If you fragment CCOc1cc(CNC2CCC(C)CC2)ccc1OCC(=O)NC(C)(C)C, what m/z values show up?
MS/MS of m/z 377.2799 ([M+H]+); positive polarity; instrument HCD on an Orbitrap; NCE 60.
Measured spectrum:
55.054, 2% "C4H7+"
57.070, 9% "C4H9+"
58.029, 100% "C2H4NO+"
69.070, 30% "C5H9+"
71.085, 9% "C5H11+"
72.081, 24% "C4H10N+"
97.065, 8% "C6H9O+"
114.091, 14% "C6H12NO+"
123.044, 4%
135.044, 5% "C8H7O2+"
151.076, 6% "C9H11O2+"
